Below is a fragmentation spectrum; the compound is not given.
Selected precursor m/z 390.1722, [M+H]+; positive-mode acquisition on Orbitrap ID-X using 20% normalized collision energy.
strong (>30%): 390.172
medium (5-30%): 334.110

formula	C14H21F6N5O
smiles	CCC(C)Nc1nc(OC(C(F)(F)F)C(F)(F)F)nc(N(CC)CC)n1
